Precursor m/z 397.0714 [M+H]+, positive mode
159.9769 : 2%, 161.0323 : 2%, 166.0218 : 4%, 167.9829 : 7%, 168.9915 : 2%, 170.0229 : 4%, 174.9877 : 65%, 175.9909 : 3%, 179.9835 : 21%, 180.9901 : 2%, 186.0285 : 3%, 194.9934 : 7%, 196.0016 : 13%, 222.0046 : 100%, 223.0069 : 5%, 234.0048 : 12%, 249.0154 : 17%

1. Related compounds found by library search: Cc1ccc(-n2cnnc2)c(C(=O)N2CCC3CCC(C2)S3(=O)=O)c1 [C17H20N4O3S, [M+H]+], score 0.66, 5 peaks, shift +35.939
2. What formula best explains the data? C14H16ClF3N4O2S
3. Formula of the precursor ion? C14H17ClF3N4O2S+
4. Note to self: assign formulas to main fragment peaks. 249.0154 C8H5ClF3N4+; 234.0048 C8H4ClF3N3+; 222.0046 C7H4ClF3N3+
5. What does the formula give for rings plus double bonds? 7
6. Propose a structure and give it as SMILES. O=S(=O)(CCC1CCC1)NCc1nnc2c(Cl)cc(C(F)(F)F)cn12
7. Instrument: Bruker timsTOF Pro 2
8. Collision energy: 60 eV
9. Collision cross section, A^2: 187.3
